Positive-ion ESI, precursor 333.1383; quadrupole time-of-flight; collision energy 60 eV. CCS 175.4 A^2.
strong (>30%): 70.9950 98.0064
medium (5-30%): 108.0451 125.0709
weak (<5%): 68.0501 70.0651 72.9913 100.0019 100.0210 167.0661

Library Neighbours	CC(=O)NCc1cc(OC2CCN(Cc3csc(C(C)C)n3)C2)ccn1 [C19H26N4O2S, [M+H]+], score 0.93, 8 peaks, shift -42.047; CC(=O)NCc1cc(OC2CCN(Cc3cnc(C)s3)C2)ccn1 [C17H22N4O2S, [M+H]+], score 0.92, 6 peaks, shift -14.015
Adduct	[M+H]+
Formula	C16H20N4O2S
Precursor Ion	C16H21N4O2S+
Fragments	125.0709 C6H9N2O+; 108.0451 C6H6NO+; 98.0064 C4H4NS+; 70.0651 C4H8N+
Name	N-{[4-({1-[(1,3-thiazol-4-yl)methyl]pyrrolidin-3-yl}oxy)pyridin-2-yl]methyl}acetamide
Smiles	CC(=O)NCc1cc(OC2CCN(Cc3cscn3)C2)ccn1
